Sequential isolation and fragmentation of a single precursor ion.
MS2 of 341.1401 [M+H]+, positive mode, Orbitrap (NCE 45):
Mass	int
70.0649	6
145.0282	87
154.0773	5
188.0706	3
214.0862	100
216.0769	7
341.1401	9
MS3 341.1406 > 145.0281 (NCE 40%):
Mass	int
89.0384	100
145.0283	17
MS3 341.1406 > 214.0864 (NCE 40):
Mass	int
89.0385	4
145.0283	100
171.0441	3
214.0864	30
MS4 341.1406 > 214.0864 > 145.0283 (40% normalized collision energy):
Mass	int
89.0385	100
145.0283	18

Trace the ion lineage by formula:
C18H18FN4O2+ -(C9H13FN4)-> C9H5O2+
C18H18FN4O2+ -(C5H6FN3)-> C13H12NO2+ -(C4H7N)-> C9H5O2+
Provide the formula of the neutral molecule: C18H17FN4O2. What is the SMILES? Cc1ncnc(N2CCN(C(=O)c3cc4ccccc4o3)CC2)c1F.
